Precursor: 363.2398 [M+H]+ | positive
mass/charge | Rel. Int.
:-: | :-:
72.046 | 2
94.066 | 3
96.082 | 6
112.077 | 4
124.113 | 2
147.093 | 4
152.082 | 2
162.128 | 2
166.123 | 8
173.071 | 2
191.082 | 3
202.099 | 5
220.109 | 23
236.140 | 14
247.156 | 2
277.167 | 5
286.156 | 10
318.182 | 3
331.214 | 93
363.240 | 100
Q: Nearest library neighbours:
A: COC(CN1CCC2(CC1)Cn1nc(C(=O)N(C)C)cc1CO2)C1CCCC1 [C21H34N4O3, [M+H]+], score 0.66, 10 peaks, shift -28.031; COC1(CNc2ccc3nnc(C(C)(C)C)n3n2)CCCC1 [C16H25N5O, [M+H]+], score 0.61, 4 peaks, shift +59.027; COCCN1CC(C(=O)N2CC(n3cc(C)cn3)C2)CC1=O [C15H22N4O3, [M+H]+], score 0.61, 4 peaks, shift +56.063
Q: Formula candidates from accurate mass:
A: C19H30N4O3 (+2.0 ppm), C14H31ClN8O (+4.4 ppm), C14H28F2N8O (-8.0 ppm), C17H29F3N4O (+8.8 ppm); 23 CHNOPSFCl formulas within 10 ppm
Q: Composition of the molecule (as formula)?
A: C19H30N4O3
Q: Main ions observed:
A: 331.214 C18H27N4O2+, 236.140 C12H18N3O2+, 220.109 C11H14N3O2+
Q: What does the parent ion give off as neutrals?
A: CH4O (methanol) to 331.214
Q: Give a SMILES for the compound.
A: COC(CN1CCC2(CC1)Cn1nc(C(=O)N(C)C)cc1CO2)C1CC1
Q: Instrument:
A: Bruker timsTOF Pro 2
Q: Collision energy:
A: stepped 20/40/60 eV
Q: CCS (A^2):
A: 200.3
